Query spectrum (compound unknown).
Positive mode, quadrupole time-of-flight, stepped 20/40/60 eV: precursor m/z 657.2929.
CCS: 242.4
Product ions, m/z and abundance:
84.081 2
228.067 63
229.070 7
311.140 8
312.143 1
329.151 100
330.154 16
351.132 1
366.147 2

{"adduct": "[2M+H]+", "formula": "C18H20N2O4", "smiles": "Cc1ccoc1C(=O)Nc1cccc(C(=O)N2CCCC(O)C2)c1", "name": "N-[3-(3-hydroxypiperidine-1-carbonyl)phenyl]-3-methylfuran-2-carboxamide"}
